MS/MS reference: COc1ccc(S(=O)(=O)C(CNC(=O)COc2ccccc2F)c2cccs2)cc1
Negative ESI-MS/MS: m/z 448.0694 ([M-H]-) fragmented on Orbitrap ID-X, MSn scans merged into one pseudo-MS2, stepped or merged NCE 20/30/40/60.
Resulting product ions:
|MZ|norm. int. %|
|---:|---:|
|267.015|30|
|171.012|100|
|168.046|6|
|155.989|5|
|148.040|7|
|120.045|6|
|118.030|4|
|110.041|10|
|108.022|4|
|107.050|2|
|93.035|2|
|92.027|7|
|90.035|2|
|63.962|19|
